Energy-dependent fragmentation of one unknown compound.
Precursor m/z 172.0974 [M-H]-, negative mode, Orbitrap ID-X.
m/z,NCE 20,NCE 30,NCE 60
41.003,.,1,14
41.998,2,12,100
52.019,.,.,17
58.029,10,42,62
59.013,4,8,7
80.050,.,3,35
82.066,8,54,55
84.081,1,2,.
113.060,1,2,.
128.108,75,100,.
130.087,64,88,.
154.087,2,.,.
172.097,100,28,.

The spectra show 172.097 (C8H14NO3-) as the strongest signal at low energy, with 41.998 (CNO-) taking its place at high energy.
FRAGMENTS	130.087 C6H12NO2-, 128.108 C7H14NO-, 82.066 C5H8N-, 80.050 C5H6N-, 58.029 C2H4NO-, 52.019 C3H2N-, 41.998 CNO-, 41.003 C2HO-
FORMULA	C8H15NO3
CLASS	Lipids and lipid-like molecules > Fatty Acyls > Fatty acids and conjugates
NAME	6-Acetamidohexanoic acid
SMILES	CC(=O)NCCCCCC(=O)O
